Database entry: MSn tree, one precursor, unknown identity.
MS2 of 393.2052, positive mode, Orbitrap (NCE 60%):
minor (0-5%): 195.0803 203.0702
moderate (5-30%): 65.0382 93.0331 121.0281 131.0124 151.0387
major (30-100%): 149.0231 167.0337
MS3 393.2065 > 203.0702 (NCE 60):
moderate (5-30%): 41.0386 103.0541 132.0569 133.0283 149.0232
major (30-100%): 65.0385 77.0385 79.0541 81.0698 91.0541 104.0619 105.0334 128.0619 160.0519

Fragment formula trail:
C25H29O4+ -(C13H18O)-> C12H11O3+
adduct	[M+H]+
formula	C25H28O4
class	Phenylpropanoids and polyketides / Flavonoids
np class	Shikimates and Phenylpropanoids > Flavonoids > Flavanones
smiles	c1c(C2CC(=O)c3ccc(O)c(CC=C(C)C)c3O2)ccc(O)c1CC=C(C)C
name	Glabrol
main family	Fabaceae
